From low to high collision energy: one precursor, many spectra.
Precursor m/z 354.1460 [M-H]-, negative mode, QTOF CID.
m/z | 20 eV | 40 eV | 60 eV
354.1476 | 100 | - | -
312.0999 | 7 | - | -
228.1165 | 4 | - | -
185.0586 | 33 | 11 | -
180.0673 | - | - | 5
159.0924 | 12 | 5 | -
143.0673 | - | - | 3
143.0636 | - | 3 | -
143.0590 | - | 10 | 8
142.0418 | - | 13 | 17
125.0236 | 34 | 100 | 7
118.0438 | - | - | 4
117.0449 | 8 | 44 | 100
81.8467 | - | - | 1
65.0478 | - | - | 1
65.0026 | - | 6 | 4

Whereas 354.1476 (C19H20N3O4-) is the most intense fragment under gentle conditions, 117.0449 (C7H5N2-) prevails under harsh ones.
1. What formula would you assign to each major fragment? 159.0924 C10H11N2-, 125.0236 C6H5O3-, 117.0449 C7H5N2-
2. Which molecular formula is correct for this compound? C19H21N3O4
3. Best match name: methyl 5-({1-[1-(propan-2-yl)-1H-1,3-benzodiazol-2-yl]ethyl}carbamoyl)furan-3-carboxylate
4. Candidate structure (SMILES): COC(=O)c1coc(C(=O)NC(C)c2nc3ccccc3n2C(C)C)c1
